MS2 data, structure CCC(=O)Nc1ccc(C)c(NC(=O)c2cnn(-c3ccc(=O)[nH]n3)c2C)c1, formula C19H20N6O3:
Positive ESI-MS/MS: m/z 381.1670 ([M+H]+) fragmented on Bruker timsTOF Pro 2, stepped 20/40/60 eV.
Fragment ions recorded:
+++, 30-100%: 177.078 203.057 325.142. ++, 5-30%: 146.048 148.052 363.157 381.168. +, 0-5%: 149.071.
